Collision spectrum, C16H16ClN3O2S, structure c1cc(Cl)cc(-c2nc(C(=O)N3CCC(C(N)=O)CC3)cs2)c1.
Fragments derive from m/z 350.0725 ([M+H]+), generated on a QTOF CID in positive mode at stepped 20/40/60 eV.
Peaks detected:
Mid (5-30%)	150.0113 159.0144 [C9H5NS+] 193.9831 [C9H5ClNS+] 239.9886 251.0043 [C11H8ClN2OS+] 305.0513 [C15H14ClN2OS+]
High (>30%)	221.9781 [C10H5ClNOS+] 333.0463 [C16H14ClN2O2S+] 350.0728 [C16H17ClN3O2S+]
